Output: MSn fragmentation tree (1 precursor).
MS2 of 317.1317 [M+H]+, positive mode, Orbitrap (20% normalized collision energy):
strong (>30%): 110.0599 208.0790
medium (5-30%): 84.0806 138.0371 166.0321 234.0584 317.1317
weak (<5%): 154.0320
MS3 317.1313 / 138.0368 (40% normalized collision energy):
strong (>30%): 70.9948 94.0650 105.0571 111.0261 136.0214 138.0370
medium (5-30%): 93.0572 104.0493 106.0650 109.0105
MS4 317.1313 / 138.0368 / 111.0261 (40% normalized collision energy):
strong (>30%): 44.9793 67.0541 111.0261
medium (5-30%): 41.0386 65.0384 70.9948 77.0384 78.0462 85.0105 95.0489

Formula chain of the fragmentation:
C17H21N2O2S+, minus C10H13NO2 gives C7H8NS+, minus CHN gives C6H7S+
Formula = C17H20N2O2S
Smiles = Cc1cccc(OC2CCN(C(=O)Cc3cccs3)CC2)n1
